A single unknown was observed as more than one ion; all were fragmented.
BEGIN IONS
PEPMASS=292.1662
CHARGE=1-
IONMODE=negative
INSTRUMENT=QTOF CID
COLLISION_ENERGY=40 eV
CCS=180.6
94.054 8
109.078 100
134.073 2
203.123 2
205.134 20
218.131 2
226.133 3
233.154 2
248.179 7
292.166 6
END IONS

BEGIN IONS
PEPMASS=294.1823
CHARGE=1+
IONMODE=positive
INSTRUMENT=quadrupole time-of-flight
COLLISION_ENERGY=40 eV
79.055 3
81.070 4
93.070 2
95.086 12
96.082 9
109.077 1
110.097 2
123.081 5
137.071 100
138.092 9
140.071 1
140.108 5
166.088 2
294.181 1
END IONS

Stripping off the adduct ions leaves 293.1735 from 292.1662 as [M-H]-, 293.1750 from 294.1823 as [M+H]+.
{"formula": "C15H23N3O3", "fragments": "from the [M+H]+ precursor, 138.092 C8H12NO+; 137.071 C7H9N2O+; 123.081 C8H11O+; 96.082 C6H10N+; 95.086 C7H11+", "smiles": "Cc1nn(C)c(C)c1C(=O)N1CCCC(CCC(=O)O)C1"}
